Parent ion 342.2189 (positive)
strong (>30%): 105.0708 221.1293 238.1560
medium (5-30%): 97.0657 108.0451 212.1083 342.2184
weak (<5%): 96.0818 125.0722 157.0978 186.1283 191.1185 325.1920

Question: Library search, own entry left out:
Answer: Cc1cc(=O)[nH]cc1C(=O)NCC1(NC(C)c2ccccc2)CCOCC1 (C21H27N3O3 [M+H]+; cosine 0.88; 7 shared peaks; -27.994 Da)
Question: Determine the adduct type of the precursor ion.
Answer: [M+H]+
Question: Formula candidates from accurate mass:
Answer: C20H27N3O2 (+3.8 ppm), C12H31N5O4S (+5.7 ppm), C17H28F5N (-7.5 ppm); 27 CHNOPSFCl formulas within 10 ppm
Question: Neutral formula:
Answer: C20H27N3O2
Question: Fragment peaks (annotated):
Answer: 238.1560 C12H20N3O2+; 221.1293 C12H17N2O2+; 212.1083 C14H14NO+; 191.1185 C11H15N2O+; 157.0978 C7H13N2O2+; 108.0451 C6H6NO+; 105.0708 C8H9+; 97.0657 C6H9O+
Question: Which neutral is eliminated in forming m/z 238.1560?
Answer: C8H8
Question: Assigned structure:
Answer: CC(NC1(CNC(=O)c2cccn2C)CCOCC1)c1ccccc1
Question: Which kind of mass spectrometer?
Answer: Bruker timsTOF Pro 2
Question: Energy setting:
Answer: 20 eV
Question: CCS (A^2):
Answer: 185.1
